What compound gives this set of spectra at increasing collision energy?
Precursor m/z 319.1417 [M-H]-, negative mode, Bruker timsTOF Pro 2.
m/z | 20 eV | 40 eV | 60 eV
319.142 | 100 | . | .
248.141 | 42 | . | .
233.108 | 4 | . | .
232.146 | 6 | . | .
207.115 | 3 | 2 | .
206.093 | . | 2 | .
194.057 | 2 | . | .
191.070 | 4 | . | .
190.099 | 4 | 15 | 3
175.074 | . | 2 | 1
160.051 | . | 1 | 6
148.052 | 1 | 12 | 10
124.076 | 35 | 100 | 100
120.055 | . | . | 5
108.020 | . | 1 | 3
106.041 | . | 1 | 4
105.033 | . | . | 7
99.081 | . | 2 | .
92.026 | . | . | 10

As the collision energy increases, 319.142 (C15H19N4O4-) gives way to 124.076 (C7H10NO-) as the dominant ion.
1. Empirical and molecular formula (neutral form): C15H20N4O4
2. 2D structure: O=C(O)C(C)(C)n1cc(NC(=O)c2cc(C(C)(C)C)on2)cn1
3. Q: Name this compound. 2-[4-(5-tert-butyl-1,2-oxazole-3-amido)-1H-pyrazol-1-yl]-2-methylpropanoic acid
